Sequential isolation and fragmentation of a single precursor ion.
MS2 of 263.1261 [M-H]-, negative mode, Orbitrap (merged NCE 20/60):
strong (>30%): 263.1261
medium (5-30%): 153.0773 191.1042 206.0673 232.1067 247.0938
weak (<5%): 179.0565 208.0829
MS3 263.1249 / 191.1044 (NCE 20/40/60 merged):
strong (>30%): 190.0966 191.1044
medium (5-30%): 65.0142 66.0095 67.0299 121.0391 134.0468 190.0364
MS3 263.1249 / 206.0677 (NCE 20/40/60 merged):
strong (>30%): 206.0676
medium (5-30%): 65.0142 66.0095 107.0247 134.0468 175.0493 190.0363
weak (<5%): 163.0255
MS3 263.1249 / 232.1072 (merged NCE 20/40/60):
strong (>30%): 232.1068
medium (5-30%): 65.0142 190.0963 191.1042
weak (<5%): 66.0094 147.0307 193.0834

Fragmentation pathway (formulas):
C11H15N6O2-, minus C3H4O2 gives C8H11N6-
C11H15N6O2-, minus C3H7N gives C8H8N5O2-
C11H15N6O2-, minus CH3O gives C10H12N6O-
{"formula": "C11H16N6O2", "smiles": "c12nc(COC)cc(=O)n1[nH]c(N1CCNCC1)n2"}
